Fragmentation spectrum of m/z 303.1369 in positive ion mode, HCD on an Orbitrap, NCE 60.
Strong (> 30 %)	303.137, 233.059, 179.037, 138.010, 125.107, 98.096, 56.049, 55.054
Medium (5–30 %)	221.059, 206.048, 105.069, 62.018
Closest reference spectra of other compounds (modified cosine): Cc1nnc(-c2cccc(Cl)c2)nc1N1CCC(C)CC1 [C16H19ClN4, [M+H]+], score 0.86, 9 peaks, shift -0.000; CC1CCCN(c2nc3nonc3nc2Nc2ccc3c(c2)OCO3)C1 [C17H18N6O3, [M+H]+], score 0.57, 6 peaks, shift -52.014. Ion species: [M+H]+. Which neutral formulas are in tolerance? C16H18F4O (+0.8 ppm), C21H18O2 (-3.5 ppm), C14H23O5P (+4.3 ppm), C19H17F3 (+4.6 ppm); 19 CHNOPSFCl formulas within 5 ppm. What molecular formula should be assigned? C21H18O2. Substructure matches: ketone, benzene ring. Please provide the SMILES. O=C(c1ccccc1)C1C2C=CC(C2)C1C(=O)c1ccccc1.
